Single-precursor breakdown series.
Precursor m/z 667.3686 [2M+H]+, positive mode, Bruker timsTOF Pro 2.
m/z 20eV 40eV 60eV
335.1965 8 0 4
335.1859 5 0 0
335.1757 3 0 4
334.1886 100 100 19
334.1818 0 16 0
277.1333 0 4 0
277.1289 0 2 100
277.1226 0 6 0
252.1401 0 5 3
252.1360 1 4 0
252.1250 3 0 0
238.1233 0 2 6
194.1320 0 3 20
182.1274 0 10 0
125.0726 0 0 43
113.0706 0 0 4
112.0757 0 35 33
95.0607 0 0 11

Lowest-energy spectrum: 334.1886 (C16H24N5O3+) on top. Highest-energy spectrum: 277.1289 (C13H17N4O3+) on top.
Annotate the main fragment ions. 334.1886 C16H24N5O3+; 277.1289 C13H17N4O3+; 125.0726 C6H9N2O+; 112.0757 C6H10NO+; 95.0607 C5H7N2+. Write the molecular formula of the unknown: C16H23N5O3. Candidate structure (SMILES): CCc1ocnc1C(=O)NCC1OCCN(C)C1c1cncn1C.
